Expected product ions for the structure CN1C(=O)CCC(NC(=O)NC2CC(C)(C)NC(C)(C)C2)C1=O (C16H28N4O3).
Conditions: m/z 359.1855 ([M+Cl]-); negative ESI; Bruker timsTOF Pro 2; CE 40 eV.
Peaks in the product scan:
strong (>30%): 238.1564 [C12H20N3O2-] 250.1563 [C13H20N3O2-]
medium (5-30%): 141.0684 [C6H9N2O2-] 239.1665 251.1660 266.1841 266.1997 [C15H26N2O2-] 323.2098 [C16H27N4O3-]
